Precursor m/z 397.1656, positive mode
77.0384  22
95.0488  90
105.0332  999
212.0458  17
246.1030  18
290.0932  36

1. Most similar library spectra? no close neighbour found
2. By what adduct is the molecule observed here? [M+H]+
3. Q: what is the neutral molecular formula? C24H20N4O2
4. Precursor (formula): C24H21N4O2+
5. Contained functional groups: amide; benzene ring; pyrazole
6. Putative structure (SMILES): Cc1ccccc1NC(=O)c1cnn(-c2ccccc2)c1NC(=O)c1ccccc1
7. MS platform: Orbitrap ID-X
8. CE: NCE 60
